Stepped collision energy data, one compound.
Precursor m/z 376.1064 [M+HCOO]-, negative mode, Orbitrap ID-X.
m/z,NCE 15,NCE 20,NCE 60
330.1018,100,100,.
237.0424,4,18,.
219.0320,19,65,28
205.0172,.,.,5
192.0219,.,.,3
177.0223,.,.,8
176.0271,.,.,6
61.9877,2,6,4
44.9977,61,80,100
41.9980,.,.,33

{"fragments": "330.1018 C17H17ClN3O2-; 219.0320 C11H8ClN2O-; 41.9980 CNO-", "formula": "C17H18ClN3O2", "smiles": "O=C(Cn1cnc(-c2ccc(Cl)cc2)cc1=O)NC1CCCC1"}
